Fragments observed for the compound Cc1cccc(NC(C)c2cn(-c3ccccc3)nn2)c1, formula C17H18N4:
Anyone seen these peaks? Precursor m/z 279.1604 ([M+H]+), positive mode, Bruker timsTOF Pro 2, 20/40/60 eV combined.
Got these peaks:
77.039; 235 (C6H5+)
91.055; 51 (C7H7+)
104.050; 275 (C7H6N+)
115.055; 104 (C9H7+)
127.055; 53
128.052; 54
142.066; 36
143.074; 252
144.082; 999
158.098; 48
172.088; 21 (C10H10N3+)
279.161; 32 (C17H19N4+)
CCS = 169.8
